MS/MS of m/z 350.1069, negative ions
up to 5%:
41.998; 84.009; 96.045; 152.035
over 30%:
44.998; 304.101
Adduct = [M+HCOO]-
Formula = C16H19NO3S
Fragments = 304.101 C16H18NO3S-; 152.035 C7H6NO3-; 41.998 CNO-
Neutral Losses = CH2O2 (formic acid from the adduct) to 304.101
Smiles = O=C(NCC(O)c1ccoc1)C1(c2cccs2)CCCC1
Instrument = Orbitrap ID-X
Collision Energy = stepped or merged NCE 15/20/60
